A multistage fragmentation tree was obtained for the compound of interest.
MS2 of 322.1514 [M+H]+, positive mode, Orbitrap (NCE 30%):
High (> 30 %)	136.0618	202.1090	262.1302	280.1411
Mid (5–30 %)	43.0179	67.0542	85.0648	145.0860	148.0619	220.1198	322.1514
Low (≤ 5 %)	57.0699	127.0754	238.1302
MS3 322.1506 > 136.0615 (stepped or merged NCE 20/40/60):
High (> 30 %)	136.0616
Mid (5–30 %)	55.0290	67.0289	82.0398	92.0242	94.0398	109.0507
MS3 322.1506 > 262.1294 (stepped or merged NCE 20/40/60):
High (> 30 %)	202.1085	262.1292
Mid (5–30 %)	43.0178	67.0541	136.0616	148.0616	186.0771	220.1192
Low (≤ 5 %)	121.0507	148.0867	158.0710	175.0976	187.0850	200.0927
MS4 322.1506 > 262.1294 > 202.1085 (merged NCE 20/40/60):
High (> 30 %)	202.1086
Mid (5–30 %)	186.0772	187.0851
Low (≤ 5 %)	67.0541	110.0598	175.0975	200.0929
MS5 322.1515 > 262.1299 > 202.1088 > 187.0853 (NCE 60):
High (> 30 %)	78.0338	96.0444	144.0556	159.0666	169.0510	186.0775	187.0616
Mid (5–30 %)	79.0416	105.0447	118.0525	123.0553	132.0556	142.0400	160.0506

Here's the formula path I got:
C14H20N5O4+ -(C9H14O4)-> C5H6N5+
C14H20N5O4+ -(C2H4O2)-> C12H16N5O2+ -(C2H4O2)-> C10H12N5+ -(CH3)-> C9H9N5+
Q: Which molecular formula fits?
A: C14H19N5O4
Q: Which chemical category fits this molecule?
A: Organoheterocyclic compounds > Imidazopyrimidines > Purines and purine derivatives
Q: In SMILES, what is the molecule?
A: CC(=O)OCC(CCn1cnc2cnc(N)nc21)COC(C)=O
Q: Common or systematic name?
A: famciclovir
